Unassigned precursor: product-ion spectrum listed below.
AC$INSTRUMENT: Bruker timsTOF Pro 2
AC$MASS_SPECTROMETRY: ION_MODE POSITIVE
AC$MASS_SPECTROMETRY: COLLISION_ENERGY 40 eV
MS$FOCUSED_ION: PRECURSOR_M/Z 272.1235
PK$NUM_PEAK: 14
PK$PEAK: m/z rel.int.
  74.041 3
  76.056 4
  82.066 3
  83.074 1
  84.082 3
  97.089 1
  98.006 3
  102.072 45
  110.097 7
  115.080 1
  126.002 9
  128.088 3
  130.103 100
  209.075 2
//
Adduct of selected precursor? [M+H]+. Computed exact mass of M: 271.1155. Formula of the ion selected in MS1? C12H19FN3OS+. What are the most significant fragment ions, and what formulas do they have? 130.103 C7H13FN+, 126.002 C5H4NOS+, 110.097 C7H12N+, 102.072 C5H9FN+, 76.056 C3H7FN+. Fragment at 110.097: C7H12N+. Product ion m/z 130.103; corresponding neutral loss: C5H6N2OS. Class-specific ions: 84.082 = tetrahydropyridinium (piperidine type). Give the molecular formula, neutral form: C12H18FN3OS. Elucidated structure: Cc1cc(C(=O)NC2CCCN(CCF)C2)ns1.
